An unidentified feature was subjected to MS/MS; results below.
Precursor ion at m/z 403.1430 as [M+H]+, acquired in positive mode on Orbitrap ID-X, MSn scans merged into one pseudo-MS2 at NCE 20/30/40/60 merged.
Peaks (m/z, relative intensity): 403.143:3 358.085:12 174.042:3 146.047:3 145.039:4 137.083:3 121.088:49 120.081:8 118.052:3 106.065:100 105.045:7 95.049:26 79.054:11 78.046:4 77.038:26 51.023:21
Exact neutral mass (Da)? 402.1362
Ion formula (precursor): C19H23N4O4S+
Key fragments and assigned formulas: 358.085 C17H16N3O4S+, 145.039 C8H5N2O+, 121.088 C8H11N+, 120.081 C8H10N+, 106.065 C7H8N+, 79.054 C6H7+, 77.038 C6H5+, 51.023 C4H3+
What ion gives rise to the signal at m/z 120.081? C8H10N+
Precursor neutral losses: C2H7N (dimethylamine or ethylamine) to 358.085
Which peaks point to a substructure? 77.038 = phenyl
Deduce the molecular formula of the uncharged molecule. C19H22N4O4S
Double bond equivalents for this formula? 11
Functional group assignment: amide; aniline nitrogen; sulfonamide; benzene ring; furan; pyrazole
Molecular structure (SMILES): CCN(c1ccccc1)S(=O)(=O)c1cc(-c2[nH]ncc2C(=O)N(C)C)oc1C
Chemical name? 5-{4-[ETHYL(PHENYL)SULFAMOYL]-5-METHYLFURAN-2-YL}-N,N-DIMETHYL-1H-PYRAZOLE-4-CARBOXAMIDE
